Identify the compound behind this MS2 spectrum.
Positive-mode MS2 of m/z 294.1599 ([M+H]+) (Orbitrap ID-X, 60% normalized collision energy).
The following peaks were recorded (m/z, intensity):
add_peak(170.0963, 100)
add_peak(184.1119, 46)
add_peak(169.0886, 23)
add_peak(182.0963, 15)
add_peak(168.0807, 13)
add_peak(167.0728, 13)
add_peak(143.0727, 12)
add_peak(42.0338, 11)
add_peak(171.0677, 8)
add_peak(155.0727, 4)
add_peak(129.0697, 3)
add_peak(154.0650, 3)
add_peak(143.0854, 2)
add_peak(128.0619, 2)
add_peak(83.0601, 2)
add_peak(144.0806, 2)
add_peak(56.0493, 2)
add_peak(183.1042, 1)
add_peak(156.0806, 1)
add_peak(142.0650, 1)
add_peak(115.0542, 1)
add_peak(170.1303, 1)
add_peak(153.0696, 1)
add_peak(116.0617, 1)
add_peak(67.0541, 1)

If [M+H]+ is correct, the neutral compound is 294.1599 - 1.0073 = 293.1526 Da.
Formula: C18H19N3O, -0.6 ppm, RDBE 11 (one of 8 candidates at 5 ppm).
Major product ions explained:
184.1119 C13H14N+, loss of C5H6N2O
182.0963 C13H12N+, loss of C5H8N2O
171.0677 C11H9NO+, loss of C7H11N2
170.0963 C12H12N+, loss of C6H8N2O
169.0886 C12H11N+, loss of C6H9N2O
168.0807 C12H10N+, loss of C6H10N2O
167.0728 C12H9N+, loss of C6H11N2O
155.0727 C11H9N+, loss of C7H11N2O
143.0727 C10H9N+, loss of C8H11N2O
Candidate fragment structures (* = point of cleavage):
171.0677 *Cc1c(C(*)=O)c2ccccc2n1C
155.0727 *CCc1c(*)c2ccccc2n1C
143.0727 *Cc1c(*)c2ccccc2n1C
Assigned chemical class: Indoles and derivatives / Carbazoles
Best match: ondansetron (C18H19N3O), SMILES Cc1nccn1CC1CCc2c(c3ccccc3n2C)C1=O
